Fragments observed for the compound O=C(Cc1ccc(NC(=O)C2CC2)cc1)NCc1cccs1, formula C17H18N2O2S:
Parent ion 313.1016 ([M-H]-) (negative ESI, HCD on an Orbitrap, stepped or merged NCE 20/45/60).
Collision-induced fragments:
ion 41.9981: 9 (CNO-)
ion 70.0294: 2 (C3H4NO-)
ion 82.9955: 5 (C4H3S-)
ion 112.0222: 3 (C5H6NS-)
ion 163.0633: 2 (C9H9NO2-)
ion 173.0840: 7 (C11H11NO-)
ion 174.0922: 22 (C11H12NO-)
ion 313.1002: 100 (C17H17N2O2S-)
